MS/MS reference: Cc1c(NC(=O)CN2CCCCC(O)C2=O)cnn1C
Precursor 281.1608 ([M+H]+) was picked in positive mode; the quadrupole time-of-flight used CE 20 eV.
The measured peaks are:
114.092/23 (C6H12NO+)
142.087/68 (C7H12NO2+)
170.082/100 (C8H12NO3+)
281.162/2 (C13H21N4O3+)
CCS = 169.7
